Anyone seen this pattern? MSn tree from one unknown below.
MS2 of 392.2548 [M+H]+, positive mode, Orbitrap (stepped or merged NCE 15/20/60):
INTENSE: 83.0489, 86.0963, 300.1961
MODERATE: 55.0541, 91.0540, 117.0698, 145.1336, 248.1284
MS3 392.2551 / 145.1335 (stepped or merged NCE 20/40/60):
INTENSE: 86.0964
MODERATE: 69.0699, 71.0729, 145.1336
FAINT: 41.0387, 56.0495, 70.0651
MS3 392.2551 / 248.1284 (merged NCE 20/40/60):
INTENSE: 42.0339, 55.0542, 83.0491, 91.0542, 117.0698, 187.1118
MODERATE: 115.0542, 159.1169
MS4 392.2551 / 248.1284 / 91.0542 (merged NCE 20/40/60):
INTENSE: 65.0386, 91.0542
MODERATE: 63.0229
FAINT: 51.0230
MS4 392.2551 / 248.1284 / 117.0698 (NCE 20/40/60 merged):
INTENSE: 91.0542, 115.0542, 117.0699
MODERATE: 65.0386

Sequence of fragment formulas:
C21H34N3O4+, minus C14H17NO3 gives C7H17N2O+
C21H34N3O4+, minus C7H16N2O gives C14H18NO3+, minus C7H11NO3 gives C7H7+
C21H34N3O4+, minus C7H16N2O gives C14H18NO3+, minus C5H9NO3 gives C9H9+
1. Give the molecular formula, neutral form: C21H33N3O4
2. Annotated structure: CNC(=O)C(NC(=O)C(CCCc1ccccc1)C(C)N(O)C=O)C(C)(C)C
